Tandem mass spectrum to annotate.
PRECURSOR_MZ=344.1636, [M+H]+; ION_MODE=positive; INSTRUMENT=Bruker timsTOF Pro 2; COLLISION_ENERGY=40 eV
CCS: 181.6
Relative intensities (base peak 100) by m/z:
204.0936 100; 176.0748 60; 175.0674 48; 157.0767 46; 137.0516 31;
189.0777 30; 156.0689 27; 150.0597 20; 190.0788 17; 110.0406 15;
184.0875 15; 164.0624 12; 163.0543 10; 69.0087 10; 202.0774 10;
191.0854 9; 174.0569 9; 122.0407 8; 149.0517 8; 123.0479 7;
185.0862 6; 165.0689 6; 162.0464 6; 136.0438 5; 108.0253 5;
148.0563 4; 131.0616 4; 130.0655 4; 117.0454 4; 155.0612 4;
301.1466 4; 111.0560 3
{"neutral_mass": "343.1557", "precursor_ion": "C16H19FN7O+", "fragments": "204.0936 C11H11FN3+; 190.0788 C10H9FN3+; 184.0875 C11H10N3+; 164.0624 C8H7FN3+; 110.0406 C6H5FN+", "formula": "C16H18FN7O", "rdbe": "11", "groups": "aniline nitrogen; benzene ring; aryl fluoride", "smiles": "CCCc1noc(CNc2ccc(F)c(-n3nnnc3C3CC3)c2)n1"}
